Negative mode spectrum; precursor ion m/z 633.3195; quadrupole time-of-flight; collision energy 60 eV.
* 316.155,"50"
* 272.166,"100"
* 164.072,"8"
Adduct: [2M-H]-
What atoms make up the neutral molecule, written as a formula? C18H23NO4
Q: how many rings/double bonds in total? 8
Structure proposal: CCOc1cccc(C(=O)N2CC3CCCCC3(C(=O)O)C2)c1
Can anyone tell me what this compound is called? rac-(3aR,7aR)-2-(3-ethoxybenzoyl)-octahydro-1H-isoindole-3a-carboxylic acid
